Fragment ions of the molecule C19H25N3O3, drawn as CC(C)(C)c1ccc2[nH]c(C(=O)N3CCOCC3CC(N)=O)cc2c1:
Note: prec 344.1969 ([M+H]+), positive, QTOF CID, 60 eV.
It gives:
(86.061, 5)
(115.055, 2)
(117.058, 2)
(129.071, 2)
(130.074, 4)
(142.065, 3)
(144.045, 2)
(145.102, 6)
(156.082, 3)
(157.089, 100)
(172.113, 5)
(200.108, 47)
Collision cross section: 192.3
